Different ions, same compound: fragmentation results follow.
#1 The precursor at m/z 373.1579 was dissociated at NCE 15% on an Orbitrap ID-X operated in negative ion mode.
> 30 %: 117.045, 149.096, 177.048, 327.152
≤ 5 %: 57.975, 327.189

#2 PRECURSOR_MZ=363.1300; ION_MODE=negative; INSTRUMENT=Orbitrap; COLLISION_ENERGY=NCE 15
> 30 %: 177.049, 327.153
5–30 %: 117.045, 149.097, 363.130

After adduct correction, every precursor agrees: 328.1597 from 373.1579 as [M+HCOO]-; 328.1606 from 363.1300 as [M+Cl]-.
formula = C19H24N2OS
fragments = from the [M+Cl]- precursor, 327.153 C19H23N2OS-; 177.049 C9H9N2S-; 149.097 C10H13O-
smiles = CC(C)(C)c1ccc(OCCNC(=S)Nc2ccccc2)cc1
